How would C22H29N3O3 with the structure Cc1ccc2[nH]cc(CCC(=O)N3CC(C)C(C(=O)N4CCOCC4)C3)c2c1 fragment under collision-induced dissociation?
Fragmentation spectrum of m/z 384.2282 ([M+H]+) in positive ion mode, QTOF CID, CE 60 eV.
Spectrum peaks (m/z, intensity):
strong (>30%): 144.0812 [C10H10N+]
medium (5-30%): 112.0758 [C6H10NO+] 84.0805 [C5H10N+] 170.1177 [C9H16NO2+] 143.0734 [C10H9N+] 83.0489 [C5H7O+] 88.0757 [C4H10NO+]
weak (<5%): 100.0764 [C5H10NO+] 114.0552 [C5H8NO2+] 115.0539 [C9H7+] 142.0661 [C10H8N+] 199.1443 [C10H19N2O2+] 158.0965 [C11H12N+]
Collision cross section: 197.3
